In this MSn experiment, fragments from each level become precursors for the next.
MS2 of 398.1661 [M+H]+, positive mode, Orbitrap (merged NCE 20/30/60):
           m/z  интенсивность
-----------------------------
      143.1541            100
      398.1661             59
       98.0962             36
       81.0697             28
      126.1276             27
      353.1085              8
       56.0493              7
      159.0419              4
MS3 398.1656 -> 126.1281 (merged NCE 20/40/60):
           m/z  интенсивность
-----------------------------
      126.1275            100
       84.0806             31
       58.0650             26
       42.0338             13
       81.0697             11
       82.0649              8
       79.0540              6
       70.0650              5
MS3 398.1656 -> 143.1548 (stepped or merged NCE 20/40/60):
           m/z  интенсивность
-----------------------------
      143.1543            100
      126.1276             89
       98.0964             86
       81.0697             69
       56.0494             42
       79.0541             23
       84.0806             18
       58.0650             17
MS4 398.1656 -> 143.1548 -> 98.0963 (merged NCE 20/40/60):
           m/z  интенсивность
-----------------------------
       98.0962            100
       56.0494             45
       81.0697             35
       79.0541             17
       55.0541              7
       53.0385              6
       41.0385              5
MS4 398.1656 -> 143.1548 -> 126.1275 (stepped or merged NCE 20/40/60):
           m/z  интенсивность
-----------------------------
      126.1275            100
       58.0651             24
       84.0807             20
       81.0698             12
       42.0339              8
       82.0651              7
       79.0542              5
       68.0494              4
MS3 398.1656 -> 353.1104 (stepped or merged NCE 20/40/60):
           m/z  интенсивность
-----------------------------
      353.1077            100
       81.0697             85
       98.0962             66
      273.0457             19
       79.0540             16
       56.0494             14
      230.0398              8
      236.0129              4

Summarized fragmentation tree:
C17H22F6N3O+ -(C9H6F6N2O)-> C8H16N+
C17H22F6N3O+ -(C9H3F6NO)-> C8H19N2+ -(C2H7N)-> C6H12N+
C17H22F6N3O+ -(C9H3F6NO)-> C8H19N2+ -(H3N)-> C8H16N+
C17H22F6N3O+ -(C2H7N)-> C15H15F6N2O+
- Composition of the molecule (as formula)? C17H21F6N3O
- Identify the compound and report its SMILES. CN(C)C1CCCCC1NC(=O)Nc1cc(C(F)(F)F)cc(C(F)(F)F)c1
